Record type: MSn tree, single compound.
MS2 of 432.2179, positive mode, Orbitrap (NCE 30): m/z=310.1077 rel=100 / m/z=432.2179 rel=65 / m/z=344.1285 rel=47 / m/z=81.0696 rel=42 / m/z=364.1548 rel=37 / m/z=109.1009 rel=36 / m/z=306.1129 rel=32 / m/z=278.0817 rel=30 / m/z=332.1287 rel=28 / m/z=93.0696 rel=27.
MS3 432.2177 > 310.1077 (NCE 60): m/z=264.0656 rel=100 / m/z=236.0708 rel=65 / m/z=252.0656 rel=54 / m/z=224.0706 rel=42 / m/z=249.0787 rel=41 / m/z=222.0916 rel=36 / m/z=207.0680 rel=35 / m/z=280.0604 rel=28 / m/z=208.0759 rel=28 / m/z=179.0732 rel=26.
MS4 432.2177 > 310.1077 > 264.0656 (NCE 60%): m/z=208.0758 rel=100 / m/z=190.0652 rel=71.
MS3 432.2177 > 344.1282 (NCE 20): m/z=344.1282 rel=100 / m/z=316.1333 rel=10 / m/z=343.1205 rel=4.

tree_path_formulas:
C27H30NO4+ -(C9H14)-> C18H16NO4+ -(C2H6O)-> C16H10NO3+
C27H30NO4+ -(C5H12O)-> C22H18NO3+
- Note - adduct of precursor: [M+H-H2O]+
- Formula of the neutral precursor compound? C27H31NO5
- Class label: Organoheterocyclic compounds > Quinolines and derivatives > Phenylquinolines
- Putative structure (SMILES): COc1ccc(C2(O)c3c(ccc4c3OC(C)(CCC=C(C)C)C=C4)NC(=O)C2OC)cc1
